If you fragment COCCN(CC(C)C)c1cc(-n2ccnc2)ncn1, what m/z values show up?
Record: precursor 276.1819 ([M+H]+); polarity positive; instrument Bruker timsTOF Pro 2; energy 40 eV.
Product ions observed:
large [above 30% of base peak]: 69.0451 [C3H5N2+] 125.0716 163.1107 174.0777 [C8H8N5+] 188.0938 [C9H10N5+] 220.1201 [C10H14N5O+] 276.1826 [C14H22N5O+]. medium [5-30%]: 93.0447 146.0590 161.0825 162.0785 [C7H8N5+] 218.1047 [C10H12N5O+].
